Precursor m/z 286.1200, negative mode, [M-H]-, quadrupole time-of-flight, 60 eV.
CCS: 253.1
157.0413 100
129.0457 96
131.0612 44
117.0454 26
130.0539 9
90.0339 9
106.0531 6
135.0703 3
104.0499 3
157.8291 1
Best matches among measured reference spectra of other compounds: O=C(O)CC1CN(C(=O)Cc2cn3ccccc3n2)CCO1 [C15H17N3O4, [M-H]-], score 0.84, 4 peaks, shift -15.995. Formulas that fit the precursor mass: C15H17N3O3 (+1.0 ppm), C10H18ClN7O (+4.0 ppm), C10H23FNO5P (-8.7 ppm), C8H22N3O6P (+9.2 ppm), C10H23F2N3S2 (-10.0 ppm); 29 CHNOPSFCl formulas within 10 ppm. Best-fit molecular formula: C15H17N3O3. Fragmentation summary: 157.0413 C9H5N2O-; 131.0612 C8H7N2-; 130.0539 C8H6N2-; 129.0457 C8H5N2-; 117.0454 C7H5N2-. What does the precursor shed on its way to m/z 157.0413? C6H11NO2. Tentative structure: Cc1cccc2nc(C(=O)N3CCCCC3C(=O)O)cn12.
